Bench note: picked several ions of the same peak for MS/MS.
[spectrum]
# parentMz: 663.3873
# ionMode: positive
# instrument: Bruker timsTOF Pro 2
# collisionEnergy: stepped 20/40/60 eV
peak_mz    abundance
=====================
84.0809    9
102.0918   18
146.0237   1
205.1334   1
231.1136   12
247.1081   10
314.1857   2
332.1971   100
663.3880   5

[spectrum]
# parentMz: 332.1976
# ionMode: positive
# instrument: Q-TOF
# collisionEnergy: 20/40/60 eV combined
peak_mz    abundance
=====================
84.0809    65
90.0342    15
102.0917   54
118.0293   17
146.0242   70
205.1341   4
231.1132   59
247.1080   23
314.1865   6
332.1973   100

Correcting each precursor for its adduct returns 331.1900 from 663.3873 as [2M+H]+; 331.1903 from 332.1976 as [M+H]+.
- Write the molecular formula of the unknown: C18H25N3O3
- Product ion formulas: from the [M+H]+ precursor, 247.1080 C13H15N2O3+, 231.1132 C13H15N2O2+, 146.0242 C8H4NO2+, 102.0917 C5H12NO+, 84.0809 C5H10N+
- Molecular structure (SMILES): O=C(Nc1cccc(C(=O)N2CCCCC2)c1)N1CCCC(O)C1
- Compound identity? 3-hydroxy-N-[3-(piperidine-1-carbonyl)phenyl]piperidine-1-carboxamide
